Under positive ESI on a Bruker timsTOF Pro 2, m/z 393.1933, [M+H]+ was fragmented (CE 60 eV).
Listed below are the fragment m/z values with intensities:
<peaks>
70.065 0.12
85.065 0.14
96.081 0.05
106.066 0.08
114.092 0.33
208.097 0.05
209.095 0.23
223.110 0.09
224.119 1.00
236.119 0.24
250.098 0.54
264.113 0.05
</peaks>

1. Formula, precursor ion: C22H25N4O3+
2. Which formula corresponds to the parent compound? C22H24N4O3
3. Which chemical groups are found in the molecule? amide; lactam; alcohol; benzene ring; imidazole
4. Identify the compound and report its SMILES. Cn1c(-c2ccc(NC(=O)CN3CCCCC(O)C3=O)cc2)nc2ccccc21
5. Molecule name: 2-(3-hydroxy-2-oxoazepan-1-yl)-N-[4-(1-methyl-1H-1,3-benzodiazol-2-yl)phenyl]acetamide
